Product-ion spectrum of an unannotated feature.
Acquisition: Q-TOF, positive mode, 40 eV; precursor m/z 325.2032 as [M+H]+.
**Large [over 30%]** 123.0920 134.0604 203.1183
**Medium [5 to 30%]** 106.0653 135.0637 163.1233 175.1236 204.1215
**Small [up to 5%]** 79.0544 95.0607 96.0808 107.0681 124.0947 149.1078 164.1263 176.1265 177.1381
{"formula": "C19H24N4O", "smiles": "NC(=O)c1ccc(CN2CCCC2c2nc3c([nH]2)CCCC3)cc1"}
